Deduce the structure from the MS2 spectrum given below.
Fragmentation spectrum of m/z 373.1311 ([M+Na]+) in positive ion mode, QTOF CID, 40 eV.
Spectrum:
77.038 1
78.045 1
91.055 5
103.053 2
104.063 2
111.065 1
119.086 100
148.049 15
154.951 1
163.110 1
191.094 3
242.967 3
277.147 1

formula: C16H22N4O3S
smiles: COC1CN(S(=O)(=O)Cc2c(C)cccc2C)CC1c1c[nH]nn1
name: 4-[(3S,4S)-1-[(2,6-dimethylphenyl)methanesulfonyl]-4-methoxypyrrolidin-3-yl]-1H-1,2,3-triazole
